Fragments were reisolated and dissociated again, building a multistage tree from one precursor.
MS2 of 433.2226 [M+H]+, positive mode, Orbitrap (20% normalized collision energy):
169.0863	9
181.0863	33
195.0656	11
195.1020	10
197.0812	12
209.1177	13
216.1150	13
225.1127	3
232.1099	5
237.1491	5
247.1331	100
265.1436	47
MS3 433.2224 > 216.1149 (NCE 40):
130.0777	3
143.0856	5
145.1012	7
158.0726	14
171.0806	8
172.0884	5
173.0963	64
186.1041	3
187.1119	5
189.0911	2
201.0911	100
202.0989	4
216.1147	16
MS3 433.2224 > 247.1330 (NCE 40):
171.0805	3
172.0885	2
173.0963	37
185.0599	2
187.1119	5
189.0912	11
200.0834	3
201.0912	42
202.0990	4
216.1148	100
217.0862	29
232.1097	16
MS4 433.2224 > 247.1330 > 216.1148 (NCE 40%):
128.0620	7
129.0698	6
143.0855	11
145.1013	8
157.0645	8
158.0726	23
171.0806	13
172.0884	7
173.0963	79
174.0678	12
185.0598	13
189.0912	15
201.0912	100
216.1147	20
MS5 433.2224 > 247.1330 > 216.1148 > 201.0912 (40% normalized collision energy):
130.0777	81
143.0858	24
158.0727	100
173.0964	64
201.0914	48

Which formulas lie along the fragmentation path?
C24H33O7+ -(C10H17O5)-> C14H16O2+
C24H33O7+ -(C9H14O4)-> C15H19O3+ -(CH3O)-> C14H16O2+ -(CH3)-> C13H13O2+
Q: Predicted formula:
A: C24H32O7
Q: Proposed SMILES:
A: COc1cc(C2OC(c3cc(OC)c(OC)c(OC)c3)C(C)C2C)cc(OC)c1OC
Q: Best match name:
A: (2R,3R,4R,5R)-3,4-dimethyl-2,5-bis(3,4,5-trimethoxyphenyl)oxolane
Q: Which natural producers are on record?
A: Virola surinamensis, Piper solmsianum, Beilschmiedia tsangii and others
